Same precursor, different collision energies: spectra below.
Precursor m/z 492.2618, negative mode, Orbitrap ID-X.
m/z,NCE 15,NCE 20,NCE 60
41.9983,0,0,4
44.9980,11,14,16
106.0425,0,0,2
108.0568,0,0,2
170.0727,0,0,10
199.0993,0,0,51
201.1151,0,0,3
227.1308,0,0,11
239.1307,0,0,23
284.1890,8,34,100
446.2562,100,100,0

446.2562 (C26H32N5O2-) rules the low-energy spectrum, and 284.1890 (C16H22N5-) rules the high-energy one.
Adduct: [M+HCOO]-
Fragments: 446.2562 C26H32N5O2-; 284.1890 C16H22N5-; 239.1307 C14H15N4-; 227.1308 C13H15N4-; 199.0993 C11H11N4-; 170.0727 C10H8N3-
Formula: C26H33N5O2
Smiles: CCOc1ccc(CC(=O)N2CCC3(CC2)Nc2cccnc2N=C3NC2CCCC2)cc1
Name: 1-[3'-(CYCLOPENTYLAMINO)-1'H-SPIRO[PIPERIDINE-4,2'-PYRIDO[2,3-B]PYRAZIN]-1-YL]-2-(4-ETHOXYPHENYL)ETHAN-1-ONE
